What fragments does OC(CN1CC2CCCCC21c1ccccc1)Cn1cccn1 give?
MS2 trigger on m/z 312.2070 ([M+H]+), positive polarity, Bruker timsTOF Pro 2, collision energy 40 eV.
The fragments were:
DOMINANT (above 30% of base peak): m/z 125.072 [C6H9N2O+]
INTERMEDIATE (5-30%): m/z 86.060 [C4H8NO+],91.054 [C7H7+],129.070 [C10H9+]
MINOR (below 5%): m/z 69.045 [C3H5N2+],81.045 [C4H5N2+],107.061 [C6H7N2+],111.055 [C5H7N2O+],154.098 [C7H12N3O+]
CCS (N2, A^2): 169.6
